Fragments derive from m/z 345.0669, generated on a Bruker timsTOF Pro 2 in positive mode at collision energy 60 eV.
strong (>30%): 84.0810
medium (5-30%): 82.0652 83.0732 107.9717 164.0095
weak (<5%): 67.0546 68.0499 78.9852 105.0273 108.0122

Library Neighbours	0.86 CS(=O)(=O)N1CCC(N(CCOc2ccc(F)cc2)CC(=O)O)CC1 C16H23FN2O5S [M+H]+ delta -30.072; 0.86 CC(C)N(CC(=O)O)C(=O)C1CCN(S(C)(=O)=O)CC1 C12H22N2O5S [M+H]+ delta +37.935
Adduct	[M+H]+
Formula	C10H15F3N4O2S2
Precursor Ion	C10H16F3N4O2S2+
Groups	sulfonamide; piperidine; trifluoromethyl
Smiles	CN(c1nc(C(F)(F)F)ns1)C1CCN(S(C)(=O)=O)CC1
